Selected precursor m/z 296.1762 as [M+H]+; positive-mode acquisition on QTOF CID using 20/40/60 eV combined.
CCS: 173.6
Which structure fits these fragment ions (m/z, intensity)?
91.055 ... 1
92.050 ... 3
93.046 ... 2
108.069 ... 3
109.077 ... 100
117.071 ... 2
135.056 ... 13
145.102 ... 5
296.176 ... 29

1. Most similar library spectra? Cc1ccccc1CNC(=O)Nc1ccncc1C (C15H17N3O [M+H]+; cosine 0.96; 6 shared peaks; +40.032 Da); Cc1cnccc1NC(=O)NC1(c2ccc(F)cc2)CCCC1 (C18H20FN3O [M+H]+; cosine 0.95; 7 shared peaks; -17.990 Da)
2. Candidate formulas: C18H21N3O (+1.6 ppm), C8H22FN9S (-4.6 ppm), C13H21F4N3 (+6.0 ppm); 16 CHNOPSFCl formulas within 10 ppm
3. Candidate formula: C18H21N3O
4. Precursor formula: C18H22N3O+
5. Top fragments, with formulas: 145.102 C11H13+, 135.056 C7H7N2O+, 109.077 C6H9N2+
6. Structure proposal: Cc1cnccc1NC(=O)NC1CC(C)(C)c2ccccc21
7. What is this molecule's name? 3-(3,3-dimethyl-2,3-dihydro-1H-inden-1-yl)-1-(3-methylpyridin-4-yl)urea
